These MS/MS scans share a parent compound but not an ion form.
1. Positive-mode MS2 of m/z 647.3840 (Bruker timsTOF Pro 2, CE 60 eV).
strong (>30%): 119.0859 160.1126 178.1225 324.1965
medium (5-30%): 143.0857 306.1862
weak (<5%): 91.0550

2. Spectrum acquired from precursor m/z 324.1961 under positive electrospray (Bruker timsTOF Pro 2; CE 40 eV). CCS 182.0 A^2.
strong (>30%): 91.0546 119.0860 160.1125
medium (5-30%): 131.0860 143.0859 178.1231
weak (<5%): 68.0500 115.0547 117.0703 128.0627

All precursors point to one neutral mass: 323.1884 from 647.3840 as [2M+H]+; 323.1888 from 324.1961 as [M+H]+.
Q: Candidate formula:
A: C21H25NO2
Q: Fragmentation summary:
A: from the [M+H]+ precursor, 178.1231 C11H16NO+; 160.1125 C11H14N+; 143.0859 C11H11+; 119.0860 C9H11+; 91.0546 C7H7+
Q: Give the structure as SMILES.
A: O=C(Cc1cc(C)ccc1C)N1CCC(CO)(c2ccccc2)C1
